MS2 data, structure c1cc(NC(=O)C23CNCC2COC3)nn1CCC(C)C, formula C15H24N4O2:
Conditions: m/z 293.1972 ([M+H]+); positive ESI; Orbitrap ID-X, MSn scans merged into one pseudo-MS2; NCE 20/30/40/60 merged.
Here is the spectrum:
strong (>30%): 84.0555 [C3H6N3+] 96.0555 [C4H6N3+] 111.0439 [C6H7O2+] 154.1338 [C8H16N3+] 166.1339 [C9H16N3+] 205.1085 [C10H13N4O+] 275.1868 [C15H23N4O+] 293.1974 [C15H25N4O2+]
medium (5-30%): 41.0386 [C3H5+] 43.0542 [C3H7+] 44.0495 [C2H6N+] 55.0542 [C4H7+] 65.0385 [C5H5+] 67.0416 [C4H5N+] 67.0541 [C5H7+] 82.0650 [C5H8N+] 83.0490 [C5H7O+] 109.0283 [C6H5O2+] 112.0756 [C6H10NO+] 140.0706 [C7H10NO2+]
